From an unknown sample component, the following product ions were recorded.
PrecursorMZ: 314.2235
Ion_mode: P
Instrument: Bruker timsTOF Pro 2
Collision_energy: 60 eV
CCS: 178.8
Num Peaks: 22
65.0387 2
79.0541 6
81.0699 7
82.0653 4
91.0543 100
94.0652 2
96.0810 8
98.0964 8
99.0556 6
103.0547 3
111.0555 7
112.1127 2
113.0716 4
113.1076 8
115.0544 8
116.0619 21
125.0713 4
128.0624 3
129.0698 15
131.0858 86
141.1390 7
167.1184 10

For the [M+H]+ case the neutral comes to 314.2235 - 1.0073 = 313.2162 Da.
Mass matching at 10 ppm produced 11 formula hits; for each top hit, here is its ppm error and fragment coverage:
C16H28FN3O2 -1.1 ppm, 65%
C19H27N3O +2.6 ppm, 100%
C17H32NO2P -2.7 ppm, 44%
C12H24FN9 +7.5 ppm, 83%
C16H31N3OS -8.2 ppm, 58%
The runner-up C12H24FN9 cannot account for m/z 113.0716, which C19H27N3O explains as C5H9N2O+.
best_formula=C19H27N3O ppm_error=+2.6 rdbe=8
Interpreting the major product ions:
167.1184 C9H15N2O+, loss of C10H13N
131.0858 C10H11+, loss of C9H17N3O
129.0698 C10H9+, loss of C9H19N3O
116.0619 C9H8+, loss of C10H20N3O
115.0544 C9H7+, loss of C10H21N3O
113.1076 C6H13N2+, loss of C13H15NO
98.0964 C6H12N+, loss of C13H16N2O
96.0810 C6H10N+, loss of C13H18N2O
91.0543 C7H7+, loss of C12H21N3O; benzyl/tropylium
Fragment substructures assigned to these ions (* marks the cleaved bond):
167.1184 *C(=O)N1CCC2CCC(C1)N2C
131.0858 *C1CCCc2ccccc21
129.0698 *C1CCCc2ccccc21
116.0619 *CCCc1ccccc1*
The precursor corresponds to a C19H27N3O species with structure CN1C2CCC1CN(C(=O)NC1CCCc3ccccc31)CC2.
Exact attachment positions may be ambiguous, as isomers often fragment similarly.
